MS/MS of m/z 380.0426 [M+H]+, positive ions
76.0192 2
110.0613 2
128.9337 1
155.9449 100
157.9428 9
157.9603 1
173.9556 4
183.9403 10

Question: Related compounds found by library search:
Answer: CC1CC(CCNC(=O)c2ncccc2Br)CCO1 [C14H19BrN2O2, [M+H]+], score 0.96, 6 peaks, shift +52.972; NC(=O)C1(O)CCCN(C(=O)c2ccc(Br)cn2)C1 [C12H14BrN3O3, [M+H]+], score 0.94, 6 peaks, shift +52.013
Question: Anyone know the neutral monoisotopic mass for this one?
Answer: 379.0332
Question: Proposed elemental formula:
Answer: C16H15BrFN3O2
Question: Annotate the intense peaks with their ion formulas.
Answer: 155.9449 C5H3BrN+
Question: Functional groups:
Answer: amide; pyridine; piperidine; aryl fluoride; aryl bromide
Question: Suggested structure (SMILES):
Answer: O=C(c1ncccc1Br)N1CCCC(Oc2ncccc2F)C1
Question: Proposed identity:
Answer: 2-{[1-(3-bromopyridine-2-carbonyl)piperidin-3-yl]oxy}-3-fluoropyridine
Question: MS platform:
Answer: Bruker timsTOF Pro 2
Question: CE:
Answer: 60 eV
Question: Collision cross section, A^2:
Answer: 169.9
